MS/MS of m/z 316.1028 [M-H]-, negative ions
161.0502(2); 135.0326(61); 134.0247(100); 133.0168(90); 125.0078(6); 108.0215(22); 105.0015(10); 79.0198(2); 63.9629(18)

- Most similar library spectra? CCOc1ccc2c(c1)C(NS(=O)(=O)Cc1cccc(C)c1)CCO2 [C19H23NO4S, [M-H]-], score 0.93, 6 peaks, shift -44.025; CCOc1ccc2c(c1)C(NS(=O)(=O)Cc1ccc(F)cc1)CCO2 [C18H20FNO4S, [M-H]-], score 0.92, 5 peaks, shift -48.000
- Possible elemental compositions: C14H20FNO4S (+1.2 ppm), C14H18ClF2N3O (-1.8 ppm), C12H17F2N5OS (-6.7 ppm); 46 CHNOPSFCl formulas within 10 ppm
- What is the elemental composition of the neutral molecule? C14H20FNO4S
- Proposed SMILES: CCOc1ccc2c(c1)C(NS(=O)(=O)CCCF)CCO2
- Substance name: N-(6-ethoxy-3,4-dihydro-2H-1-benzopyran-4-yl)-3-fluoropropane-1-sulfonamide
- Instrument: Bruker timsTOF Pro 2
- Which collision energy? 60 eV
- CCS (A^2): 171.9
